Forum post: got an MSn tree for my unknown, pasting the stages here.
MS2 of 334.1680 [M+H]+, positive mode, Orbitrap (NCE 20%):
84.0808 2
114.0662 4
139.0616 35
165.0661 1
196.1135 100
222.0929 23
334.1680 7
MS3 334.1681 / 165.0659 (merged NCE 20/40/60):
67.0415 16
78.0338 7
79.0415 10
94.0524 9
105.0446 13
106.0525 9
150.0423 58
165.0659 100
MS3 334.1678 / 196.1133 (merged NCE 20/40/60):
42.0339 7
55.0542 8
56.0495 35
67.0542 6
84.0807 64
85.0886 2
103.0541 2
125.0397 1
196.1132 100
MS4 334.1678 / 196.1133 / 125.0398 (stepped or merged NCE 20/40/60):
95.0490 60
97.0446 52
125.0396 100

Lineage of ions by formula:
C16H21FN5O2+, minus C5H6N4O gives C11H15FNO+, minus C4H9N gives C7H6FO+
Formula:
C16H20FN5O2
Can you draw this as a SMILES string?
Cn1cnc(CNC(=O)N2CCCC2COc2ccc(F)cc2)n1
